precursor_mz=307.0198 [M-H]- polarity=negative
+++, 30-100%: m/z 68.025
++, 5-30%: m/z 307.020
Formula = C12H13BrN4O
Precursor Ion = C12H12BrN4O-
Fragments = 68.025 C2H2N3-
Rdbe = 8
Groups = amide; benzene ring; aryl bromide
Smiles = c1cc(NC(=O)C(C)Cn2cncn2)ccc1Br
Instrument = Orbitrap ID-X
Collision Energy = NCE 30%
